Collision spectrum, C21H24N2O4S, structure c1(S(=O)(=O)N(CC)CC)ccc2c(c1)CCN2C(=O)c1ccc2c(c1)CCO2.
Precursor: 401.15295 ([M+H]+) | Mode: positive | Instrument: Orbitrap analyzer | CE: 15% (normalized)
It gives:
```text
(401.15295 100) = C21H25N2O4S+;
(147.04404 50) = C9H7O2+;
(328.06390 22) = C17H14NO4S+;
(323.14719 17);
(264.10172 5) = C17H14NO2+;
(72.08066 4) = C4H10N+;
(322.14352 2)
```
